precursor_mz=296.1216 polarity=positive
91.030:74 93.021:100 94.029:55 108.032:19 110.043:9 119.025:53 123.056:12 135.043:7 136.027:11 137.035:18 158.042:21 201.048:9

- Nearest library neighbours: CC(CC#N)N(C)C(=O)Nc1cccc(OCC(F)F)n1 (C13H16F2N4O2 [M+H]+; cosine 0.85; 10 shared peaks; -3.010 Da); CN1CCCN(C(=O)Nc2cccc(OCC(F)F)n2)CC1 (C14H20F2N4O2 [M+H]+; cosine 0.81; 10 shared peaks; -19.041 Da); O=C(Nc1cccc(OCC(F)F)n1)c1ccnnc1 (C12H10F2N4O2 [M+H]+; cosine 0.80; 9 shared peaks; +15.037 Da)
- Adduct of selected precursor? [M+H]+
- Neutral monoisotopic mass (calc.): 295.1132
- Give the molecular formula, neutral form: C14H15F2N3O2
- Annotated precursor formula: C14H16F2N3O2+
- Label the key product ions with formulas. 94.029 C5H4NO+; 93.021 C5H3NO+; 91.030 C5H3N2+
- What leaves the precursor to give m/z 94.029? C9H12F2N2O
- Structure, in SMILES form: N#CC1(C(=O)Nc2cccc(OCC(F)F)n2)CCCC1
- Which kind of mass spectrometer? Bruker timsTOF Pro 2
- Which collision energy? 60 eV
- Collision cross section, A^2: 170.2
